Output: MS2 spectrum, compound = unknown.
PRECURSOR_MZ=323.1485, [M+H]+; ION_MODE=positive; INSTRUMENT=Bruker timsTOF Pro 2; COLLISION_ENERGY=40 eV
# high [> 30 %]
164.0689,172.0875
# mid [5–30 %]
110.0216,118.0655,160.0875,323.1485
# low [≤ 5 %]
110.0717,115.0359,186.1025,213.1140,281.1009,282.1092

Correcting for [M+H]+, the parent compound comes out at 323.1485 - 1.0073 = 322.1412 Da.
Even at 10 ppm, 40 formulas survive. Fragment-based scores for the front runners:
C13H18F4N4O -1.4 ppm, 61%
C16H17F3N4 +2.1 ppm, 98%
C15H22ClF3N2 -3.5 ppm, 54%
C9H20FN8O2P -5.8 ppm, 96%
C13H21F3N4S -8.3 ppm, 61%
Selected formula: C16H17F3N4 (error +2.1 ppm, RDBE 9).
Working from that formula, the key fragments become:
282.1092 C13H13F3N4+, loss of C3H5
172.0875 C10H10N3+, loss of C6H8F3N
164.0689 C7H9F3N+, loss of C9H9N3
160.0875 C9H10N3+, loss of C7H8F3N
Confirmed: Cn1c(CN2CC3CC2(C(F)(F)F)C3)nnc1-c1ccccc1 (C16H17F3N4).
